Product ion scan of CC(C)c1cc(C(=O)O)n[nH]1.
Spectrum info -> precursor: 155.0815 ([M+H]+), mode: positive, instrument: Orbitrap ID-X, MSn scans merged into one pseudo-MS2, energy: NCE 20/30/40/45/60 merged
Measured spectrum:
w (below 5%): [67.0289, 55.0541, 56.0494, 53.0384, 122.0474, 95.0602]
m (5-30%): [109.0759, 94.0524, 137.0710, 140.0580, 67.0415]
s (above 30% of base peak): [155.0815]
